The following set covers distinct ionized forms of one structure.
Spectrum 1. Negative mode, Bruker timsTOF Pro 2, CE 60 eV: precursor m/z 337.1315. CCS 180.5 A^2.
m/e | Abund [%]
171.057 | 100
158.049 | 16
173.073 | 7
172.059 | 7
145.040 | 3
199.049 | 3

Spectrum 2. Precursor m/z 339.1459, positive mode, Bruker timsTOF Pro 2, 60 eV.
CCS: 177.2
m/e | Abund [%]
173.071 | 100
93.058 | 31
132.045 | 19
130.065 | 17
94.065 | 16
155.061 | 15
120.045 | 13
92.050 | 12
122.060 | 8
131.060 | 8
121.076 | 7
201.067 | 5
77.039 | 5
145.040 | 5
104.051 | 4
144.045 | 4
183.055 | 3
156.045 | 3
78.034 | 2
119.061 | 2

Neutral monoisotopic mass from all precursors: 338.1388 from 337.1315 as [M-H]-, 338.1386 from 339.1459 as [M+H]+.
{"formula": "C18H18N4O3", "fragments": "from the [M+H]+ precursor, 173.071 C10H9N2O+; 155.061 C10H7N2+; 132.045 C8H6NO+; 94.065 C6H8N+; 93.058 C6H7N+", "smiles": "O=C(CCc1nc2ccccc2c(=O)[nH]1)NC(CO)c1ccccn1"}
